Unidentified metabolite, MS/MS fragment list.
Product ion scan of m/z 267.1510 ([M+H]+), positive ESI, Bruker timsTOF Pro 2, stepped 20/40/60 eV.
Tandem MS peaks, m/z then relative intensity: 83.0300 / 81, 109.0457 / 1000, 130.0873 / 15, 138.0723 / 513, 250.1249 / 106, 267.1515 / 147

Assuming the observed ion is [M+H]+, M is 267.1510 - 1.0073 = 266.1437 Da.
Candidates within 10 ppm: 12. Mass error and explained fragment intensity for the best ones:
C7H19FN8S -0.1 ppm, 11%
C14H19FN2O2 +2.5 ppm, 100%
C7H16F2N8O +8.3 ppm, 41%
C9H22N4O3S +9.3 ppm, 37%
Unlike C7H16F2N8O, C14H19FN2O2 can explain m/z 130.0873, namely as C6H12NO2+.
The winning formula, C14H19FN2O2, shows a +2.5 ppm deviation and RDBE 6.
Fragment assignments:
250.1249 C14H17FNO2+, loss of ammonia (H3N)
138.0723 C8H9FN+, loss of C6H11NO2
109.0457 C7H6F+, loss of C7H14N2O2; fluorobenzyl
Observed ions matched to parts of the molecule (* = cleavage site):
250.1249 *C(=O)C1(CNCc2cccc(F)c2)CCOCC1
138.0723 *CNCc1cccc(F)c1
109.0457 *Cc1cccc(F)c1
Pretty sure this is NC(=O)C1(CNCc2cccc(F)c2)CCOCC1 - formula checks out as C14H19FN2O2.
Similar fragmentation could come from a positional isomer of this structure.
